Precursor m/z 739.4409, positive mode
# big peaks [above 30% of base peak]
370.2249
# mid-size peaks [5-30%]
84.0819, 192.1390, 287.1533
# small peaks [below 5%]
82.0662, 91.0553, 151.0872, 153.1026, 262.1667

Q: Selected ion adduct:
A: [2M+H]+
Q: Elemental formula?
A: C20H27N5O2
Q: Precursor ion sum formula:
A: C40H55N10O4+
Q: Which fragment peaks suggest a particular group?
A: 91.0553 = benzyl/tropylium; 84.0819 = tetrahydropyridinium (piperidine type)
Q: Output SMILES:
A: O=C(c1cn(C2CCNCC2)nn1)N1CCC(OCc2ccccc2)CC1
Q: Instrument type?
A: Bruker timsTOF Pro 2
Q: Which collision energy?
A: 20/40/60 eV combined
Q: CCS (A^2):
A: 290.1
